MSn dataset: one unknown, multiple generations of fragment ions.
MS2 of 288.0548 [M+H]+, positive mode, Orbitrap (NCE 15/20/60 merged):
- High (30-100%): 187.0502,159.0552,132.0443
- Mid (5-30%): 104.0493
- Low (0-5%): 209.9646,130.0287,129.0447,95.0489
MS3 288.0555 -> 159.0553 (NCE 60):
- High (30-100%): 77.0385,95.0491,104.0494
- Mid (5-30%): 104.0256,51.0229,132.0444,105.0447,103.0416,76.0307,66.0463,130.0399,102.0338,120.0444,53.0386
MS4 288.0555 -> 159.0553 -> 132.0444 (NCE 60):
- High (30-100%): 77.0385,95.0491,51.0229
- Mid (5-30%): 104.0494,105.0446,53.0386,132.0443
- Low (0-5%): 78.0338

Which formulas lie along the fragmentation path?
C12H10N5O2S+ -(C3H3N3OS)-> C9H7N2O+ -(CHN)-> C8H6NO+
formula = C12H9N5O2S
smiles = c1cccc2cnn(CC(=O)Nc3nncs3)c(=O)c12
